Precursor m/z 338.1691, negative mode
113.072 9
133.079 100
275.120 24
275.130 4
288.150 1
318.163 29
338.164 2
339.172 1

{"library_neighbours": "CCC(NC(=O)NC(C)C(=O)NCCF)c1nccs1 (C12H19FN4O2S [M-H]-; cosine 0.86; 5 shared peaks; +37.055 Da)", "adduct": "[M-H]-", "formula": "C17H23F2N3O2", "neutral_losses": "FH (hydrogen fluoride) to 318.163", "rdbe": "7", "groups": "amide, urea, benzene ring, aryl fluoride", "smiles": "c1(C2(CNC(=O)NC(C)C(=O)NCCF)CCC2)ccc(F)cc1", "name": "N-(2-fluoroethyl)-2-[({[1-(4-fluorophenyl)cyclobutyl]methyl}carbamoyl)amino]propanamide", "instrument": "Bruker timsTOF Pro 2", "collision_energy": "20 eV", "ccs": "180.9"}
